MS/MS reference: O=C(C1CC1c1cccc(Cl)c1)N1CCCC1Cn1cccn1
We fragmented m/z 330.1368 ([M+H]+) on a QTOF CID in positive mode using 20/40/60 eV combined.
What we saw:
- above 30% of base peak: 144.058 262.101 [C15H17ClNO+]
- 5-30%: 84.081 [C5H10N+] 115.055 [C9H7+] 116.063 [C9H8+] 330.138 [C18H21ClN3O+]
- below 5%: 143.050 [C10H7O+] 151.032 [C9H8Cl+] 152.119 [C8H14N3+] 161.016 [C10H6Cl+] 179.027 [C10H8ClO+]
